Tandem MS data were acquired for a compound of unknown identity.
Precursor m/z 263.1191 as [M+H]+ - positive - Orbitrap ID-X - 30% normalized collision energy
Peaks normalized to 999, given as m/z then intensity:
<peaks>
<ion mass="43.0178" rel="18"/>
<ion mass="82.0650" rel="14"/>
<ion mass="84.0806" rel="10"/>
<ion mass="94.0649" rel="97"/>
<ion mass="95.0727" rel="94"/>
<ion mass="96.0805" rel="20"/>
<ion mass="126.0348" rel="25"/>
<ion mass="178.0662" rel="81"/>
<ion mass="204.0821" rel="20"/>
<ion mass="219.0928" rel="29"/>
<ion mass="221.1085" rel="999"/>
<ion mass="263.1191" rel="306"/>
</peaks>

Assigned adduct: [M+H]+. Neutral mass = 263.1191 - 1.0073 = 262.1118 Da.
Mass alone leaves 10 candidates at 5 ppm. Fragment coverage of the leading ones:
C14H15FN2O2 +0.3 ppm, 100%
C15H19O2P -1.7 ppm, 74%
C16H19ClO -2.4 ppm, 74%
C9H16ClFN6 +3.5 ppm, 97%
C14H15FN2O2 accounts for m/z 43.0178 as C2H3O+, something the runner-up C9H16ClFN6 cannot do.
Preferred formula C14H15FN2O2 -- +0.3 ppm, RDBE 8, strongest fragment support.
Subformula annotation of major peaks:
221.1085 C12H14FN2O+, loss of ketene (C2H2O)
178.0662 C10H9FNO+, loss of C4H7NO
95.0727 C6H9N+, loss of C8H7FNO2
94.0649 C6H8N+, loss of C8H8FNO2
Hence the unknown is CC(=O)N1CCC(c2noc3ccc(F)cc23)CC1, corresponding to C14H15FN2O2.
Heads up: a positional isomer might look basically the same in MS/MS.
